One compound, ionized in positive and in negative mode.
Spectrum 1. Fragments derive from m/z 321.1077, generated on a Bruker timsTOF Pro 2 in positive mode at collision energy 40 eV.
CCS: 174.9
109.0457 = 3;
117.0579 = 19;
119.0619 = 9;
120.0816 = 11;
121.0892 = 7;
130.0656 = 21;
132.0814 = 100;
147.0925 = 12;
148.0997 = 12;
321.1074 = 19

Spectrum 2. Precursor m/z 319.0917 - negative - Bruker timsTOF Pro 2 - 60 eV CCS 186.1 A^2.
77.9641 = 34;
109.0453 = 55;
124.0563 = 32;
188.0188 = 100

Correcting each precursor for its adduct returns 320.1004 from 321.1077 as [M+H]+; 320.0990 from 319.0917 as [M-H]-.
1. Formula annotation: C16H17FN2O2S
2. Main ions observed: from the [M-H]- precursor, 188.0188 C7H7FNO2S-; 109.0453 C7H6F-; 77.9641 NO2S-
3. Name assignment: 4-fluoro-3-methyl-N-(5,6,7,8-tetrahydroquinolin-6-yl)benzene-1-sulfonamide
4. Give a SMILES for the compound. Cc1cc(S(=O)(=O)NC2CCc3ncccc3C2)ccc1F
